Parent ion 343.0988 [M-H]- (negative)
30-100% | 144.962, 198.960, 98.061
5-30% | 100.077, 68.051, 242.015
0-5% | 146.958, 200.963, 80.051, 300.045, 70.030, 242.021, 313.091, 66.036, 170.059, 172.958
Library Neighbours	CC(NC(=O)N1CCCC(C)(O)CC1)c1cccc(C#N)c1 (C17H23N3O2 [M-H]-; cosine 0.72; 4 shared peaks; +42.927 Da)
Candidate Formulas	C16H22Cl2N2O2 (+0.7 ppm), C13H23Cl2FN2O3 (-2.6 ppm), C14H27Cl2O3P (-4.1 ppm), C9H21ClN6O4S (+7.9 ppm), C11H19ClF6N2O (-8.5 ppm); 93 CHNOPSFCl formulas within 10 ppm
Formula	C16H22Cl2N2O2
Precursor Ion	C16H21Cl2N2O2-
Fragments	198.960 C8H3Cl2NO-; 144.962 C6H3Cl2-; 100.077 C5H10NO-; 98.061 C5H8NO-; 68.051 C4H6N-
Name	N-[1-(3,4-dichlorophenyl)butyl]-2-(hydroxymethyl)pyrrolidine-1-carboxamide
Smiles	CCCC(NC(=O)N1CCCC1CO)c1ccc(Cl)c(Cl)c1
Instrument	Bruker timsTOF Pro 2
Collision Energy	40 eV
Ccs	183.8
